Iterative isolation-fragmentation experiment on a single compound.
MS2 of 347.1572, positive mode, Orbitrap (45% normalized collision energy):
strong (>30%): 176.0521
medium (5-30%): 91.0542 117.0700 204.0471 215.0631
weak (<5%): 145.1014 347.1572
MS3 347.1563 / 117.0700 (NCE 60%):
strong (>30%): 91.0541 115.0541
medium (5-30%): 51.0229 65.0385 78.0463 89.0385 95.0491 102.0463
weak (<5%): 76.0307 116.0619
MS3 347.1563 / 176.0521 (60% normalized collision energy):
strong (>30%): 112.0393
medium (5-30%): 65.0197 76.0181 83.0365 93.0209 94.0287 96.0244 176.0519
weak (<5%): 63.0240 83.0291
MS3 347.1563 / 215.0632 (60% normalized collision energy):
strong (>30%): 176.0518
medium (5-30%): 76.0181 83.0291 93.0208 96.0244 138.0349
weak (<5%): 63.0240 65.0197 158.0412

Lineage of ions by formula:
C19H21F2N2O2+, minus C10H12F2N2O2 gives C9H9+
C19H21F2N2O2+, minus C10H12 gives C9H9F2N2O2+
Q: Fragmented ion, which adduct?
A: [M+H]+
Q: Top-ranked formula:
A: C19H20F2N2O2
Q: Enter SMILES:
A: O=C(c1cc(OCC(F)F)ccn1)N1CCC(Cc2ccccc2)C1
